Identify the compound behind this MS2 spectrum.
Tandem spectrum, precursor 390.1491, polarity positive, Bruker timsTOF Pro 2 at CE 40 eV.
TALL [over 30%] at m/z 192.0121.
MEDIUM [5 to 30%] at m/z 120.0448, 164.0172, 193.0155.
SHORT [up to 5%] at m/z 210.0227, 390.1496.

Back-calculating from [M+H]+, 390.1491 - 1.0073 yields a neutral mass of 389.1418 Da.
Mass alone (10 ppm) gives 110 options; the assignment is C19H23N3O4S, error +2.3 ppm, RDBE 10.
So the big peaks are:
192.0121 C9H6NO2S+, loss of C10H18N2O2
164.0172 C8H6NOS+, loss of C11H18N2O3
120.0448 C7H6NO+, loss of C12H18N2O3S
ID: Cc1ccc(-c2nc(C(=O)N3CC(C)C(C(=O)N4CCOCC4)C3)cs2)o1  FORMULA: C19H23N3O4S
